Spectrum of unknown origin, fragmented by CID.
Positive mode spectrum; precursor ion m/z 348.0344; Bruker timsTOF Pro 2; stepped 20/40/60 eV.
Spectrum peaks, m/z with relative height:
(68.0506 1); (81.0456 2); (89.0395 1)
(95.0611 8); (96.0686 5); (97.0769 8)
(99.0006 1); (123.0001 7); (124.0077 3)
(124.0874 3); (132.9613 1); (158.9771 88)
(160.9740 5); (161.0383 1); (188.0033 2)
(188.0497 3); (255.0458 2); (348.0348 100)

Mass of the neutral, [M+H]+ basis: 348.0344 - 1.0073 = 347.0271 Da
Taking C13H15Cl2N3O2S from the 116 candidates at 10 ppm (+2.7 ppm error, RDBE 7).
Interpretation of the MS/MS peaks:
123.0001 C7H4Cl+, loss of C6H12ClN3O2S
97.0769 C5H9N2+, loss of C8H7Cl2NO2S
96.0686 C5H8N2+, loss of C8H8Cl2NO2S
95.0611 C5H7N2+, loss of C8H9Cl2NO2S
Fragments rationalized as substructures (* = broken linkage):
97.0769 *c1c(C)cnn1C
96.0686 *c1c(C)cnn1C
95.0611 *c1c(C)cnn1C
We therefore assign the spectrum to Cc1cnn(C)c1S(=O)(=O)N(C)Cc1cc(Cl)cc(Cl)c1, a compound of formula C13H15Cl2N3O2S.
